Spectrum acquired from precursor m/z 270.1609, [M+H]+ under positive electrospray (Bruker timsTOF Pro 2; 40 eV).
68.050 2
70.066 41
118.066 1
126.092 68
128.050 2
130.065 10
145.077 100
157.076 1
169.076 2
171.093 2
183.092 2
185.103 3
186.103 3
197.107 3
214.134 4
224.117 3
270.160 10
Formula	C16H19N3O
Fragments	214.134 C13H16N3+, 197.107 C13H13N2+, 186.103 C11H12N3+, 145.077 C9H9N2+, 130.065 C9H8N+, 126.092 C7H12NO+, 70.066 C4H8N+
Diagnostic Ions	70.066 = pyrrolinium (proline/pyrrolidine immonium)
Groups	amide, benzene ring, pyridine, pyrrolidine
Smiles	CCC(=O)N1CCC(Nc2ccnc3ccccc23)C1
